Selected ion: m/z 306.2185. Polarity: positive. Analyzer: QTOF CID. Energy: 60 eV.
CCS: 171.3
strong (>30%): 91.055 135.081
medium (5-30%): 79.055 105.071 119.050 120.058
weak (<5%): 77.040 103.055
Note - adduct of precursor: [M+H]+
If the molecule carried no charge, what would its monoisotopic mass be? 305.2103
Write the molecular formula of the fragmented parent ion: C17H28N3O2+
How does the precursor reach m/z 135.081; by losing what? C8H17N3O
Which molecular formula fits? C17H27N3O2
Structural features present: methoxy; tertiary amine; urea; benzene ring; pyrrolidine
Translate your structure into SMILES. C(=O)(NCc1ccc(OC)c(C)c1)N1CCC(CN(C)C)C1
